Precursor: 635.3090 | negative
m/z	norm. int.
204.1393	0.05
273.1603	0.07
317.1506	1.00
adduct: [2M-H]-
formula: C17H22N2O4
precursor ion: C34H43N4O8-
smiles: c1cc(C(=O)O)ccc1CCC(=O)N1CCNC(=O)C1C(C)C
instrument: Bruker timsTOF Pro 2
collision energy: stepped 20/40/60 eV
ccs: 244.1
